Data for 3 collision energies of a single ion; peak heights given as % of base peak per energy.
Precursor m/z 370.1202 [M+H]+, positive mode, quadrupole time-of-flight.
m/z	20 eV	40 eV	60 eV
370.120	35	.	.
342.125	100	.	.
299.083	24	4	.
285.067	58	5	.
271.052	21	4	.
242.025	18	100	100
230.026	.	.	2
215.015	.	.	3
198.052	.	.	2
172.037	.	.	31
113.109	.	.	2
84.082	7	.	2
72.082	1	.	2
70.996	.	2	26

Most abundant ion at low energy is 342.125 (C16H19F3N3S+); at high energy it is 242.025 (C11H7F3NS+).
Fragments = 342.125 C16H19F3N3S+; 299.083 C14H14F3N2S+; 285.067 C13H12F3N2S+; 271.052 C12H10F3N2S+; 242.025 C11H7F3NS+
Formula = C17H18F3N3OS
Smiles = CC1C(=O)NCCCN1Cc1csc(-c2ccc(C(F)(F)F)cc2)n1
